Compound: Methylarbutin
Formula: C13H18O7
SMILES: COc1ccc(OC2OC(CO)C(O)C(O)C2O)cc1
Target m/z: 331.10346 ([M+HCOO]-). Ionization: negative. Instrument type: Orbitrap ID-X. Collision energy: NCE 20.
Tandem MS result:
mz,intensity,formula
44.99793,999,CHO2-
101.02440,42,C4H5O3-
113.02450,44,C5H5O3-
161.04564,297,C6H9O5-
285.09891,41,C13H17O7-
